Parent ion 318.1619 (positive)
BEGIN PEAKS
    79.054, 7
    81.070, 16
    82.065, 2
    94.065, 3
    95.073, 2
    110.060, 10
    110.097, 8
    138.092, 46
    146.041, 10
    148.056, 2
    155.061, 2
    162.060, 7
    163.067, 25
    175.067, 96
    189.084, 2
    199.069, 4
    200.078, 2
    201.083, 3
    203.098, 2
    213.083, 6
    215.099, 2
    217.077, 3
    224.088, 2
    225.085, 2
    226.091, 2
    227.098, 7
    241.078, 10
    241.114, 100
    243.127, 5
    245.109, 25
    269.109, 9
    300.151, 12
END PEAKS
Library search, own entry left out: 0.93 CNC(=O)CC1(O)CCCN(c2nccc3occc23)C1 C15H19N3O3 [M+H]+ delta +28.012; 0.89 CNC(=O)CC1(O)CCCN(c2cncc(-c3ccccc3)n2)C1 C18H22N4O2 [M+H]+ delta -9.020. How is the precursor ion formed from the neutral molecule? [M+H]+. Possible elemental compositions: C18H24NO2P (+0.5 ppm), C17H20FN3O2 (+2.1 ppm), C12H20F5N3O (+6.2 ppm), C15H19F4N3 (+9.8 ppm); 29 CHNOPSFCl formulas within 10 ppm. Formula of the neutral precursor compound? C17H20FN3O2. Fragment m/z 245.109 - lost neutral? C3H7NO. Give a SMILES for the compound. N1(c2nccc3ccc(F)cc23)CCCC(O)(CC(=O)NC)C1. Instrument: Bruker timsTOF Pro 2. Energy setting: 40 eV. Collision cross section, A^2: 170.2.
